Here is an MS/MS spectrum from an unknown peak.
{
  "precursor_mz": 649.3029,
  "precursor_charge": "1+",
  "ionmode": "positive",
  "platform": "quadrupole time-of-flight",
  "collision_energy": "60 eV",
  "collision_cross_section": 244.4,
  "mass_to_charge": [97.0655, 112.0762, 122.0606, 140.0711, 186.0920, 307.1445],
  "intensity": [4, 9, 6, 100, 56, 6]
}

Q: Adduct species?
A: [2M+H]+
Q: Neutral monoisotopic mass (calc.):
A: 324.1474
Q: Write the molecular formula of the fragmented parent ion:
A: C38H41N4O6+
Q: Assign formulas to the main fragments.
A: 307.1445 C19H19N2O2+; 186.0920 C12H12NO+; 140.0711 C7H10NO2+; 122.0606 C7H8NO+; 112.0762 C6H10NO+
Q: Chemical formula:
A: C19H20N2O3
Q: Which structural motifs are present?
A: amide, lactam, benzene ring
Q: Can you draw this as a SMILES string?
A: O=C(CCC1CCC(=O)N1)Nc1cccc(Oc2ccccc2)c1
Q: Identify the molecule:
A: 3-(5-oxopyrrolidin-2-yl)-N-(3-phenoxyphenyl)propanamide
